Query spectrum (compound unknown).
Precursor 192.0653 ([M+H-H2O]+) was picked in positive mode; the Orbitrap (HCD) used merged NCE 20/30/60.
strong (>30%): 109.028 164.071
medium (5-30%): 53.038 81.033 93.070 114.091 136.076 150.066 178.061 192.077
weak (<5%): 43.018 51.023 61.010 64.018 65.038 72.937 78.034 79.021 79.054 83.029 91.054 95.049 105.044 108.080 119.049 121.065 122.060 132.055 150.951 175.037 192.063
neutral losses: CO (carbon monoxide) to 164.071
formula: C10H11NO4
smiles: Cc1ccoc1C(=O)NC1(C(=O)O)CC1
